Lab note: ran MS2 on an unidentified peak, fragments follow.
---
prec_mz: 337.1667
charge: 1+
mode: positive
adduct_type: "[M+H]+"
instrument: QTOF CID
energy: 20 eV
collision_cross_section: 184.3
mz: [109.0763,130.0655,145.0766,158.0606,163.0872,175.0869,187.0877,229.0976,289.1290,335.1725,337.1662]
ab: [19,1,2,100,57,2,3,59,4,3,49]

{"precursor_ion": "C19H21N4O2+", "fragments": "229.0976 C13H13N2O2+; 163.0872 C9H11N2O+; 158.0606 C10H8NO+", "formula": "C19H20N4O2", "smiles": "Cc1cccc(NC(=O)CCNC(=O)c2cccc3c2ccn3C)n1"}
